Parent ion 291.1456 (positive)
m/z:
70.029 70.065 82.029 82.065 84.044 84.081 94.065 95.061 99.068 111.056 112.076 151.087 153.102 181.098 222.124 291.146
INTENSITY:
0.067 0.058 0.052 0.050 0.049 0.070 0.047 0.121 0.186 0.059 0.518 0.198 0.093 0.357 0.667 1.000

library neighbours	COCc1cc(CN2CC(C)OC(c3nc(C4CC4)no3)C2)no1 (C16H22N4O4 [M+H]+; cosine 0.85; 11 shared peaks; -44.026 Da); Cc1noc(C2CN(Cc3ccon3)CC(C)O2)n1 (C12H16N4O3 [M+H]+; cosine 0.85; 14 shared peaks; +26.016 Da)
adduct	[M+H]+
neutral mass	290.1379
candidate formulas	C14H18N4O3 (+1.5 ppm), C9H21F3N4OS (-1.7 ppm), C12H23N2O4P (-4.2 ppm), C10H22F3N2O2P (+4.2 ppm); 18 CHNOPSFCl formulas within 10 ppm
formula	C14H18N4O3
precursor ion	C14H19N4O3+
fragments	222.124 C11H16N3O2+; 181.098 C9H13N2O2+; 153.102 C8H13N2O+; 151.087 C8H11N2O+; 112.076 C6H10NO+; 95.061 C5H7N2+; 84.081 C5H10N+; 70.029 C3H4NO+
groups	tertiary amine, morpholine
smiles	CC1CN(Cc2ccon2)CC(c2nc(C3CC3)no2)O1
name	(2R,6R)-2-(3-cyclopropyl-1,2,4-oxadiazol-5-yl)-6-methyl-4-[(1,2-oxazol-3-yl)methyl]morpholine
instrument	Bruker timsTOF Pro 2
collision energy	20/40/60 eV combined
ccs	162.7
